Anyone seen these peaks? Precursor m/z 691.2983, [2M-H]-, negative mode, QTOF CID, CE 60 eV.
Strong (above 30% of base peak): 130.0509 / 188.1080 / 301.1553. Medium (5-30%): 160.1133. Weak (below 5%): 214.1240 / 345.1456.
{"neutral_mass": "346.1529", "formula": "C18H22N2O5", "fragments": "301.1553 C17H21N2O3-; 188.1080 C12H14NO-; 130.0509 C5H8NO3-", "smiles": "C1(=O)C(C(=O)N2CCOCC2C(=O)O)CCN1c1ccc(C)c(C)c1"}
